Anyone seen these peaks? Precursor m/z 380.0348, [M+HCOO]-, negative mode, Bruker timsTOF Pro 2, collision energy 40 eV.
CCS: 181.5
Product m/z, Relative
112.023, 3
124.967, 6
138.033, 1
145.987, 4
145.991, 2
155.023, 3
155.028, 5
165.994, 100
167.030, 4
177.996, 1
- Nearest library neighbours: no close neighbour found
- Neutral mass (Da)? 335.0374
- Which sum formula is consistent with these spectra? C12H12F3N3OS2
- Best-matching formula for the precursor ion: C13H13F3N3O3S2-
- Major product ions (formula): 165.994 C5H3F3NS-
- Annotation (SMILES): O=C(NCCc1nc(C(F)(F)F)cs1)NCc1cccs1
